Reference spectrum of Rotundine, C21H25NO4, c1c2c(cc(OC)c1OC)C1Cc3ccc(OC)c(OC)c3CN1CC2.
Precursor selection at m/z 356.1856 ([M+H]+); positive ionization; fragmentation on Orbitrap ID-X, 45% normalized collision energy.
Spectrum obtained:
# major
192.102 [C11H14NO2+]
# moderate
150.068 [C9H10O2+] 165.091 [C10H13O2+]
# minor
176.071 [C10H10NO2+] 177.079 [C10H11NO2+] 190.086 [C11H12NO2+]
